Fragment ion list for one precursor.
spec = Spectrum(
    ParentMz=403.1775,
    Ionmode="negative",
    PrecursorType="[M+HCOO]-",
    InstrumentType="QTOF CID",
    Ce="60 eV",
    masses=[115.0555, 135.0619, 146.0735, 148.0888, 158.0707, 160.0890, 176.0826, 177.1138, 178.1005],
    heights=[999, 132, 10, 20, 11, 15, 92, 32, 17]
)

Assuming [M+HCOO]-, what neutral mass results? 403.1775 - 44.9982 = 358.1793 Da.
Accurate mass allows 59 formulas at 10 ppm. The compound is C19H23FN4O2 (-3.4 ppm, 10 rings plus double bonds).
Fragment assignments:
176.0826 C9H10N3O-, loss of C11H14FNO3
135.0619 C9H8F-, loss of C11H16N4O4
115.0555 C9H7-, loss of C11H17FN4O4
Fragment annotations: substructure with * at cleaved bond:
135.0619 *CC=Cc1ccccc1F
115.0555 *CC=Cc1ccccc1*
Final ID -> Cc1nnc(C2CC(O)C(CNC(=O)CC=Cc3ccccc3F)C2)[nH]1 | C19H23FN4O2
